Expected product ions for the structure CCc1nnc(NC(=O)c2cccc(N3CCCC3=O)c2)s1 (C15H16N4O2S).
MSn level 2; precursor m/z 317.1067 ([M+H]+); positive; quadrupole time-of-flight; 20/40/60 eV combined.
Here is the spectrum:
104.0498 11
115.0545 7
117.0576 9
132.0449 9
132.0812 6
160.0765 52
188.0712 100
317.1072 22
CCS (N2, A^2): 175.9
